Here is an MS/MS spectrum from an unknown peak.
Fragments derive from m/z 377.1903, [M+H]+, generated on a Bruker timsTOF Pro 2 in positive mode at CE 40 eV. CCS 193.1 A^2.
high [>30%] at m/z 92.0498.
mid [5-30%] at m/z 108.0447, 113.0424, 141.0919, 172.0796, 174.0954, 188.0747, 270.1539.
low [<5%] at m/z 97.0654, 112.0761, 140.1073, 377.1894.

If [M+H]+ is correct, the neutral compound is 377.1903 - 1.0073 = 376.1830 Da.
Mass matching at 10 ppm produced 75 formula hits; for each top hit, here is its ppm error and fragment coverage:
C17H29FN2O4S -0.5 ppm, 100%
C13H28N8OS2 +0.7 ppm, 100%
C20H28N2O3S +2.6 ppm, 100%
C15H29ClN6OS +4.8 ppm, 97%
Spectrum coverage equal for C20H28N2O3S and C13H28N8OS2. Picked C20H28N2O3S, +2.6 ppm, RDBE 8.
Diagnostic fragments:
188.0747 C8H14NO2S+, loss of C12H15NO
172.0796 C8H14NOS+, loss of C12H15NO2
141.0919 C8H13O2+, loss of C12H16N2OS
108.0447 C6H6NO+, loss of C14H23NO2S
92.0498 C6H6N+, loss of C14H23NO3S
Structural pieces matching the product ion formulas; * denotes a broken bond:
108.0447 *N(*)C(=O)C1CCCC1
Hence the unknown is O=C(C1CCCC1)N1CCOC2(CCS(=O)(=Nc3ccccc3)CC2)C1, corresponding to C20H28N2O3S.
